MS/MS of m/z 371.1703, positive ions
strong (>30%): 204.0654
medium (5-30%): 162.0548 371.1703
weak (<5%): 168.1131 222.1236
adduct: [M+H]+
neutral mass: 370.1641
formula: C19H22N4O4
fragments: 222.1236 C11H16N3O2+; 204.0654 C11H10NO3+; 162.0548 C9H8NO2+
groups: amide, lactam, benzene ring, piperidine
smiles: Cc1noc(C2CCCN(C(=O)CCN3C(=O)COc4ccccc43)C2)n1
instrument: Orbitrap ID-X
collision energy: NCE 20
